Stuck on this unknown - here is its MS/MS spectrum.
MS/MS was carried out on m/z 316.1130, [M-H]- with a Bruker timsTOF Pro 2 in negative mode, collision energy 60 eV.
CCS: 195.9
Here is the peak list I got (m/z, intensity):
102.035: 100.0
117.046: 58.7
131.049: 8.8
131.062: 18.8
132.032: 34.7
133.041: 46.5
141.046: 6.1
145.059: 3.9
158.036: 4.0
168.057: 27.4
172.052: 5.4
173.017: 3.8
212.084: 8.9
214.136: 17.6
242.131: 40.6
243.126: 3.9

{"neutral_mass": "317.1198", "precursor_ion": "C16H18N3O2S-", "fragments": "214.136 C13H16N3-; 173.017 C9H5N2S-; 168.057 C10H6N3-; 141.046 C9H5N2-; 131.062 C8H7N2-", "formula": "C16H19N3O2S", "rdbe": "9", "groups": "carboxylic acid; aniline nitrogen; thioether; benzene ring; piperidine", "smiles": "CC1CCN(c2nc3ccccc3nc2SCC(=O)O)CC1"}
